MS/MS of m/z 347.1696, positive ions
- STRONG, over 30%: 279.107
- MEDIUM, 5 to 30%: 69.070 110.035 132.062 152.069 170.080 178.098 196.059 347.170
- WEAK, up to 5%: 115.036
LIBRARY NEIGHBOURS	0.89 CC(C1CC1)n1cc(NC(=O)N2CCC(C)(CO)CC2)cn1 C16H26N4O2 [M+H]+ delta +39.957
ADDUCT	[M+H]+
CANDIDATE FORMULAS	C15H21F3N4O2 (+1.9 ppm), C16H30Cl2F2O (-5.4 ppm), C17H24F2O5 (+9.1 ppm); 59 CHNOPSFCl formulas within 10 ppm
FORMULA	C15H21F3N4O2
PRECURSOR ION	C15H22F3N4O2+
FRAGMENTS	279.107 C10H14F3N4O2+; 196.059 C7H9F3NO2+; 170.080 C6H11F3NO+; 152.069 C6H9F3N+; 110.035 C4H4N3O+
SMILES	CC(C1CC1)n1cc(NC(=O)N2CCC(O)(C(F)(F)F)CC2)cn1
NAME	N-[1-(1-cyclopropylethyl)-1H-pyrazol-4-yl]-4-hydroxy-4-(trifluoromethyl)piperidine-1-carboxamide
INSTRUMENT	Bruker timsTOF Pro 2
COLLISION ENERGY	20/40/60 eV combined
CCS	185.4
